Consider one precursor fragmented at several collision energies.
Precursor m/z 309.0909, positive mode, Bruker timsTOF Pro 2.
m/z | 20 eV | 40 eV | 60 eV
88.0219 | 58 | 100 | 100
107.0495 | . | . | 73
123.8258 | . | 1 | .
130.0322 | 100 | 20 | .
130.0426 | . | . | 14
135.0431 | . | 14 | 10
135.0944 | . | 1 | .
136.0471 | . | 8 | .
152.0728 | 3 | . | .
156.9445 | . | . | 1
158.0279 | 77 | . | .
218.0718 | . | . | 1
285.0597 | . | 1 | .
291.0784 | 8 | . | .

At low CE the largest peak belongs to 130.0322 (C5H8NOS+); by high CE, 88.0219 (C3H6NS+) is largest.
Adduct: [M+H]+
Fragments: 158.0279 C6H8NO2S+; 135.0431 C8H7O2+; 130.0426 C9H6O+; 130.0322 C5H8NOS+; 107.0495 C7H7O+; 88.0219 C3H6NS+
Formula: C14H16N2O4S
Name: 4-{[(3-acetyl-1,3-thiazolidin-4-yl)formamido]methyl}benzoic acid
Smiles: CC(=O)N1CSCC1C(=O)NCc1ccc(C(=O)O)cc1
